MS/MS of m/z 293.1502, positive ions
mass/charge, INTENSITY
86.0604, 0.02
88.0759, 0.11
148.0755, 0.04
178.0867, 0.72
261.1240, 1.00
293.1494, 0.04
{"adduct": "[M+H]+", "candidate_formulas": "C15H20N2O4 (+2.1 ppm), C14H25ClO4 (-4.2 ppm), C15H20F4O (-7.2 ppm); 23 CHNOPSFCl formulas within 10 ppm", "formula": "C15H20N2O4", "neutral_losses": "CH4O (methanol) to 261.1240", "groups": "ester; amide; methoxy; aniline nitrogen; benzene ring; morpholine", "smiles": "COC(=O)c1ccc(C)c(NCC(=O)N2CCOCC2)c1", "name": "methyl 4-methyl-3-{[2-(morpholin-4-yl)-2-oxoethyl]amino}benzoate", "instrument": "Bruker timsTOF Pro 2", "collision_energy": "20 eV", "ccs": "172.3"}
